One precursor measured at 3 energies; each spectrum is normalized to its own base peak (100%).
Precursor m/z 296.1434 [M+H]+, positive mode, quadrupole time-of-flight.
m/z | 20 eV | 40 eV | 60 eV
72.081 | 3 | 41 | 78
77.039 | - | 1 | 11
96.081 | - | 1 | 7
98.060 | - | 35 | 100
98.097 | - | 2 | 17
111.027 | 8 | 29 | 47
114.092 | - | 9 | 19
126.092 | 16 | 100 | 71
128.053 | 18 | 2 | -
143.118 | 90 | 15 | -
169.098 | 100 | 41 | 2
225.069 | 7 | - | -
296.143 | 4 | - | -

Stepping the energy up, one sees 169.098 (C8H13N2O2+) lose its lead to 98.060 (C5H8NO+).
What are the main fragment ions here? 169.098 C8H13N2O2+; 143.118 C7H15N2O+; 128.053 C6H10NS+; 126.092 C7H12NO+; 114.092 C6H12NO+; 111.027 C6H7S+; 98.097 C6H12N+; 98.060 C5H8NO+
Neutral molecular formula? C14H21N3O2S
Proposed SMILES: O=C(NCCC(=O)N1CCCC1)NCCc1cccs1
